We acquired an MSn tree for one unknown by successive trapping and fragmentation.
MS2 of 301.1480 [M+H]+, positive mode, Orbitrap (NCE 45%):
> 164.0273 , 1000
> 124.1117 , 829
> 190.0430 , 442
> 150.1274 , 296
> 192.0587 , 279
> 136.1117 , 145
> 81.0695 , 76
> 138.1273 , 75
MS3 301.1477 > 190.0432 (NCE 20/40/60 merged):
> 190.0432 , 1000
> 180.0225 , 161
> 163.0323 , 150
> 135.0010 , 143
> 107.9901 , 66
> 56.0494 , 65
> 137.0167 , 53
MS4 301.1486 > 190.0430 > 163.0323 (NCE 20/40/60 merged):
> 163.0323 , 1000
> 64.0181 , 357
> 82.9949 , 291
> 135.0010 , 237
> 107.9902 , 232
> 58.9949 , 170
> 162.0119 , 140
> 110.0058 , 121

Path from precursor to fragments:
C16H21N4S+ -(C7H13N)-> C9H8N3S+ -(CHN)-> C8H7N2S+
Formula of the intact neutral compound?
C16H20N4S
Predicted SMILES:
c1cc2sc(N3CC(N4CC5CCCC5C4)C3)nc2cn1
